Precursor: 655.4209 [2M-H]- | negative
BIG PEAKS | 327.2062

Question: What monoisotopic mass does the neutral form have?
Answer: 328.2151
Question: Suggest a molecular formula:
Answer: C20H28N2O2
Question: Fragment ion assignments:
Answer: 327.2062 C20H27N2O2-
Question: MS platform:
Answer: Bruker timsTOF Pro 2
Question: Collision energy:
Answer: 20 eV
Question: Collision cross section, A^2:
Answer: 258.1
